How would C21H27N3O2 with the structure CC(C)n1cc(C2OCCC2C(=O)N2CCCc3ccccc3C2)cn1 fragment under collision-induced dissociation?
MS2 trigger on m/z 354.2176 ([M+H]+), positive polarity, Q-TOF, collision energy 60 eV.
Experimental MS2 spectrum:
146.097|0.02 "C10H12N+"
131.086|0.09 "C10H11+"
105.070|1.00 "C8H9+"
103.054|0.06 "C8H7+"
91.054|0.05 "C7H7+"
79.054|0.07 "C6H7+"
77.039|0.07 "C6H5+"
Collision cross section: 183.0
